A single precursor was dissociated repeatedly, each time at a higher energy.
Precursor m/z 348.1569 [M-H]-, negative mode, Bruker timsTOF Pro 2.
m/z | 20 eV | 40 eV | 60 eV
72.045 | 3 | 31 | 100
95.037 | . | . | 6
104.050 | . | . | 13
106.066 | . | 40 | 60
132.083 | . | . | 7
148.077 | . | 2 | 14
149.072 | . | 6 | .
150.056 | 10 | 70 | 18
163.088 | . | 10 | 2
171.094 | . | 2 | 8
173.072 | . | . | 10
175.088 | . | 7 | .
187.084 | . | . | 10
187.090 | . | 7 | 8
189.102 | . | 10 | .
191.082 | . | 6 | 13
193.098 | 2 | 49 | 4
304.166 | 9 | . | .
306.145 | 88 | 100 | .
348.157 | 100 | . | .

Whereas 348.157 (C17H22N3O5-) is the most intense fragment under gentle conditions, 72.045 (C3H6NO-) prevails under harsh ones.
1. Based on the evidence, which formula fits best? C17H23N3O5
2. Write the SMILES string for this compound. C(C)c1ccnc(C(=O)N2CCOC(CN(CC(=O)O)C(C)=O)C2)c1
